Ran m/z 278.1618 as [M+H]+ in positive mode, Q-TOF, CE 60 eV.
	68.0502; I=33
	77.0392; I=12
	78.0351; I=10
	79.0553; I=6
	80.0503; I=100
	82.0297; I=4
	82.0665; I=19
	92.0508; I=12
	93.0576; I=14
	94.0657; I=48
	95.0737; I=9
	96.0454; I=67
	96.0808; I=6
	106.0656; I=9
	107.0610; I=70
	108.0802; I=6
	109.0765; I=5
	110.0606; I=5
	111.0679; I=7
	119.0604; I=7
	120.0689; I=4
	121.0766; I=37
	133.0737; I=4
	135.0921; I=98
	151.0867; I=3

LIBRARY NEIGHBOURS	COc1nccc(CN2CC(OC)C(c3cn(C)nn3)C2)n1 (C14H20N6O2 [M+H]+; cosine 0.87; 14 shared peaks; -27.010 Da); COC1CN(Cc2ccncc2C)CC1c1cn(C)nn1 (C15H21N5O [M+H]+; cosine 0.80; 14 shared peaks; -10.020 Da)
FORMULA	C13H19N5O2
FRAGMENTS	135.0921 C8H11N2+, 107.0610 C6H7N2+, 80.0503 C5H6N+
SMILES	COC1CN(Cc2cc(C)no2)CC1c1cn(C)nn1
NAME	4-[(3S,4S)-4-methoxy-1-[(3-methyl-1,2-oxazol-5-yl)methyl]pyrrolidin-3-yl]-1-methyl-1H-1,2,3-triazole
